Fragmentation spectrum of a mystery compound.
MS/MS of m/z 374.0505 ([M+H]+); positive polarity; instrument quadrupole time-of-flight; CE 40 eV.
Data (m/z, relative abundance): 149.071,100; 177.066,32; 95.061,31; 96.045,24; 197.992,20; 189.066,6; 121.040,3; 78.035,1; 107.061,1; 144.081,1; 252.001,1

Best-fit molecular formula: C17H16BrN3O2. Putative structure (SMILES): c1cnccc1NC(=O)C1CC(=O)N(c2ccc(Br)c(C)c2)C1.
